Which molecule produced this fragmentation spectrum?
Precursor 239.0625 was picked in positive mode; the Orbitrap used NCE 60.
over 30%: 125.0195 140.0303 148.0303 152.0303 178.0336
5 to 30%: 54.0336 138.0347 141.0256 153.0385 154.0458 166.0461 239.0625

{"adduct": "[M+H]+", "neutral_mass": "238.0554", "precursor_ion": "C11H9F2N2O2+", "fragments": "178.0336 C9H4F2N2+", "formula": "C11H8F2N2O2", "rdbe": "8", "groups": "carboxylic acid; benzene ring; pyrazole; aryl fluoride", "smiles": "Cc1cc(C(=O)O)nn1-c1c(F)cccc1F"}
